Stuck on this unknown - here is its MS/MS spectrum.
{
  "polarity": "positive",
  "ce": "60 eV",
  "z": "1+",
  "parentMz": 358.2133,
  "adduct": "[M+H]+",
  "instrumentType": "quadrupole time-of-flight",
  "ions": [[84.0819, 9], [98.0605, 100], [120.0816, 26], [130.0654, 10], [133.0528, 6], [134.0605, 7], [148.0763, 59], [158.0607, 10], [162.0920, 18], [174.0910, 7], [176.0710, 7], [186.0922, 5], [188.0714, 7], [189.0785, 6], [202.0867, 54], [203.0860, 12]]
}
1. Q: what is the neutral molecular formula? C20H27N3O3
2. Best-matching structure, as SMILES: Cc1ccc2c(c1)OCCN2C(=O)C1CCCN(C(=O)N2CCCC2)C1
